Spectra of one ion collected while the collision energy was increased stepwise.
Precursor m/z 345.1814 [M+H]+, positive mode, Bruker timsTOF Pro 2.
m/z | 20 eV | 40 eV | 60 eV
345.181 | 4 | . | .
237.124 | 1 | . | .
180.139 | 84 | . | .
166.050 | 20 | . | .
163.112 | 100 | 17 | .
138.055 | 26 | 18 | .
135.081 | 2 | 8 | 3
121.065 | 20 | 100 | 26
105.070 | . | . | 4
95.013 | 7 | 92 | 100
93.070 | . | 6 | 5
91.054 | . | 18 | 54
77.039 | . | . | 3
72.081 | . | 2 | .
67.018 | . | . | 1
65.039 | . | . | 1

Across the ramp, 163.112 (C11H15O+) is the base peak at the low end and 95.013 (C5H3O2+) at the high end.
{"fragments": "180.139 C11H18NO+; 166.050 C8H8NO3+; 163.112 C11H15O+; 138.055 C7H8NO2+; 95.013 C5H3O2+; 91.054 C7H7+", "formula": "C19H24N2O4", "smiles": "COc1ccccc1C(C)(C)CNC(=O)C(C)NC(=O)c1ccoc1", "name": "2-[(furan-3-yl)formamido]-N-[2-(2-methoxyphenyl)-2-methylpropyl]propanamide"}
